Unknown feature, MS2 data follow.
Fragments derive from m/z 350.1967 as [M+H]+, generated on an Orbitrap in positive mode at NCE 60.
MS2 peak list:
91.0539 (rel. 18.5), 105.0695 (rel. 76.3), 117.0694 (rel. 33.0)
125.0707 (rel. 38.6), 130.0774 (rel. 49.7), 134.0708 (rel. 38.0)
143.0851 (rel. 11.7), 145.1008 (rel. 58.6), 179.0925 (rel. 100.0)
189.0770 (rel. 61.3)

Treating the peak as [M+H]+ leaves a neutral of 350.1967 - 1.0073 = 349.1894 Da.
Within 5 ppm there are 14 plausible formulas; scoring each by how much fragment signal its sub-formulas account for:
C20H31NS2 -1.1 ppm, 84%
C15H23F4N5 +1.3 ppm, 56%
C20H23N5O -2.4 ppm, 100%
C12H25ClFN9 -3.2 ppm, 63%
Final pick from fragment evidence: C20H23N5O, at -2.4 ppm, RDBE 12.
Sub-formulas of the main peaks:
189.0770 C9H9N4O+, loss of C11H15N
145.1008 C11H13+, loss of C9H11N5O
143.0851 C11H11+, loss of C9H13N5O
130.0774 C10H10+, loss of C10H14N5O
117.0694 C9H9+, loss of C11H15N5O
105.0695 C8H9+, loss of C12H15N5O
91.0539 C7H7+, loss of C13H17N5O; benzyl/tropylium
Product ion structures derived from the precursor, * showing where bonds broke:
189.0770 *C(=O)Cc1nc2nc(C)cc(C)n2n1
145.1008 *CCCC(*)c1ccccc1C
143.0851 *CCCC(*)c1ccccc1C
130.0774 *CCC(*)c1ccccc1C
Match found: C20H23N5O / C1CCC(c2ccccc2C)N1C(=O)Cc1nc2nc(C)cc(C)n2n1
